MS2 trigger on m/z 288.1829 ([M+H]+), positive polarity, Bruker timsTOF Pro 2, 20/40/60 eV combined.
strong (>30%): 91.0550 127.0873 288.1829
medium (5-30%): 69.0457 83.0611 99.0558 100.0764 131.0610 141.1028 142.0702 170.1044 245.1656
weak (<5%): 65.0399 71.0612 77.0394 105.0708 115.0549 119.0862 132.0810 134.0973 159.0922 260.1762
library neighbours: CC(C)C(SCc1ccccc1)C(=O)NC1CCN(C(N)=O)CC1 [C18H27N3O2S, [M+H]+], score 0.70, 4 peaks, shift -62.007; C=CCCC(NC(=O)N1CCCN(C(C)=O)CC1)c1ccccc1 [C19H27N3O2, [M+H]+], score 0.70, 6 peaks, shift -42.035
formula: C15H21N5O
precursor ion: C15H22N5O+
diagnostic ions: 91.0550 = benzyl/tropylium, 77.0394 = phenyl
smiles: c1ccc(CCCn2nnnc2N2CCCOCC2)cc1
